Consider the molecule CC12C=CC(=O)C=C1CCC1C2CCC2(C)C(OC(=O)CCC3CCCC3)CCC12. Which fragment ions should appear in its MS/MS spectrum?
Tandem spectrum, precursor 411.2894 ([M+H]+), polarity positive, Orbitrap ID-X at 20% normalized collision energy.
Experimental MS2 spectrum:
mass	height	ion
135.1164	100	C10H15+
107.0851	82	C8H11+
269.1902	40	C19H25O+
125.0957	32	C8H13O+
121.0644	30	C8H9O+
79.0538	18	C6H7+
149.1321	12	C11H17+
173.0959	9	C12H13O+
287.2009	7	C19H27O2+
147.0801	6	C10H11O+
411.2896	6	C27H39O3+
161.1321	5	C12H17+
